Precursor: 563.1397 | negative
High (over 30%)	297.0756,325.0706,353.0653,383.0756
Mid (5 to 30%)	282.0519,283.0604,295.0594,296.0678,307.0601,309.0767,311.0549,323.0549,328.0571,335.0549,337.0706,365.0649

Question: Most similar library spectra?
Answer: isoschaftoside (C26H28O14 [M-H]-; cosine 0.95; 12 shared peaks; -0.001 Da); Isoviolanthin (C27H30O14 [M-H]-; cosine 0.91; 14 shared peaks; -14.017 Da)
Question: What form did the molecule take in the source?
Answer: [M-H]-
Question: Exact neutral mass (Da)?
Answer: 564.1479
Question: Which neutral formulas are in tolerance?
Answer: C26H22ClF5N6O (+1.1 ppm), C20H21FN10O9 (-1.3 ppm), C26H28O14 (-1.6 ppm), C22H36Cl2F6OS2 (-3.4 ppm); 380 CHNOPSFCl formulas within 5 ppm
Question: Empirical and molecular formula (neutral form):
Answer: C26H28O14
Question: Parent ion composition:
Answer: C26H27O14-
Question: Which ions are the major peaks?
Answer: 383.0756 C20H15O8-; 353.0653 C19H13O7-; 325.0706 C18H13O6-; 323.0549 C18H11O6-; 297.0756 C17H13O5-
Question: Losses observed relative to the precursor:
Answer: C6H12O6 (a hexose) to 383.0756
Question: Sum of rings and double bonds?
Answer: 13
Question: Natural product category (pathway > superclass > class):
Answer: Shikimates and Phenylpropanoids; Flavonoids; Flavones
Question: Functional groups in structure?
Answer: phenol; alcohol; benzene ring
Question: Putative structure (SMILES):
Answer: C1(O)C(c2c(O)c(C3OC(CO)C(O)C(O)C3O)c(O)c3c(=O)cc(-c4ccc(O)cc4)oc23)OCC(O)C1O
Question: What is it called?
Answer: Schaftoside
Question: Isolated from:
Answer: Passiflora incarnata, Vitex polygama, Vitex lucens, among others
Question: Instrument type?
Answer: Orbitrap ID-X
Question: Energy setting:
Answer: NCE 60
